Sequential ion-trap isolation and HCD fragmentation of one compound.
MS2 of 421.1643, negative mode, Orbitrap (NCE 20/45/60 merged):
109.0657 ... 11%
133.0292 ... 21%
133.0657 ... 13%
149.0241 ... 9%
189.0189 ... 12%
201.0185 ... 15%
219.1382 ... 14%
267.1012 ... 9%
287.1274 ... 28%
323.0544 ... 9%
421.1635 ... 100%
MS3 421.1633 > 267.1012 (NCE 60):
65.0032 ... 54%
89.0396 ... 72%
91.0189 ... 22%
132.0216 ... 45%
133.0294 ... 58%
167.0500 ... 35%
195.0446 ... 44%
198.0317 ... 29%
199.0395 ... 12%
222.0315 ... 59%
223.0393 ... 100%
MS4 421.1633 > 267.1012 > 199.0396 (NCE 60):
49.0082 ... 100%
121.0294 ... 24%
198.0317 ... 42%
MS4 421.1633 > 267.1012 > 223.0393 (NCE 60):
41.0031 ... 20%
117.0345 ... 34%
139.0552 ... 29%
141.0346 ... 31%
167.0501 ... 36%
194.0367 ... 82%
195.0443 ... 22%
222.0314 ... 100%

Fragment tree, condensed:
C25H25O6- -(C8H10O3)-> C17H15O3- -(C3H8)-> C14H7O3-
1. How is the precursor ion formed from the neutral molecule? [M-H]-
2. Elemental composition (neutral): C25H26O6
3. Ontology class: Phenylpropanoids and polyketides > Isoflavonoids > Isoflavans
4. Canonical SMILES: o1cc(-c2ccc(O)cc2O)c(=O)c2c(O)c(CC=C(C)C)c(O)c(CC=C(C)C)c12
5. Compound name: 8-prenylluteone
6. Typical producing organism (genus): Erythrina
